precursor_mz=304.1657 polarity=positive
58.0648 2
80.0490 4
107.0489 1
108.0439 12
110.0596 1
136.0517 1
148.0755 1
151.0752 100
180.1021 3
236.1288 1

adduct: [M+H]+
formula: C16H21N3O3
fragments: 151.0752 C9H11O2+; 80.0490 C5H6N+
rdbe: 8
groups: amide, methoxy, benzene ring, imidazole
smiles: N(CCCn1ccnc1)C(=O)Cc1ccc(OC)c(OC)c1
instrument: Orbitrap ID-X
collision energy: 60% (normalized)
